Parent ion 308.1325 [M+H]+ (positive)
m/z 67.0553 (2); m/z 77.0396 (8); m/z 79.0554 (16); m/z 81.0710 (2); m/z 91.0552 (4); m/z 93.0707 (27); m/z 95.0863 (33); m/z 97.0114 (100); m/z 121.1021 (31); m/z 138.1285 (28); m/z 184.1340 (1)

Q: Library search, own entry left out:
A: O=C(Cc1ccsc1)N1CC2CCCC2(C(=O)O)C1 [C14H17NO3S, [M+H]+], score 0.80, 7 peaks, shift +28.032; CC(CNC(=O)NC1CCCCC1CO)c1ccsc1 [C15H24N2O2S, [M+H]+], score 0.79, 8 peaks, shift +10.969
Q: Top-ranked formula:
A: C16H21NO3S
Q: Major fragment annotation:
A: 138.1285 C9H16N+, 121.1021 C9H13+, 97.0114 C5H5S+, 95.0863 C7H11+, 93.0707 C7H9+
Q: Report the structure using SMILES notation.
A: O=C(O)C1CCC2CCCCC2N1C(=O)Cc1ccsc1
Q: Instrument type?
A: Bruker timsTOF Pro 2
Q: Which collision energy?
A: 60 eV
